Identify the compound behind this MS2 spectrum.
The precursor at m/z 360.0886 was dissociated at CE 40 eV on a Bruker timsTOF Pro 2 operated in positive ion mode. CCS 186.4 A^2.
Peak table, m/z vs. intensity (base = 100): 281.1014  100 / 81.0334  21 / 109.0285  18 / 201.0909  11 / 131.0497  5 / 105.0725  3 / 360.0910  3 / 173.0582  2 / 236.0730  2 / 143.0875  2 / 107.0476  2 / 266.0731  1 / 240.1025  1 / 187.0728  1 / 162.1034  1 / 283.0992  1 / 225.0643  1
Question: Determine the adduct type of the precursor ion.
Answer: [M+Na]+
Question: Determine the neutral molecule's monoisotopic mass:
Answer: 337.0984
Question: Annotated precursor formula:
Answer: C16H19NNaO5S+
Question: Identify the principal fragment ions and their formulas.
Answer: 281.1014 C15H16NNaO3+; 109.0285 C6H5O2+; 81.0334 C5H5O+
Question: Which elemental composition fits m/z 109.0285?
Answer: C6H5O2+
Question: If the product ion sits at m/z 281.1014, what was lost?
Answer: CH3O2S
Question: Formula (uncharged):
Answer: C16H19NO5S
Question: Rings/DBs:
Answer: 8
Question: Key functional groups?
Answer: amide; benzene ring; furan
Question: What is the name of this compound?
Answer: N-[(2-ethoxyphenyl)methyl]-5-(methanesulfonylmethyl)furan-2-carboxamide
Question: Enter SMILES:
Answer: CCOc1ccccc1CNC(=O)c1ccc(CS(C)(=O)=O)o1
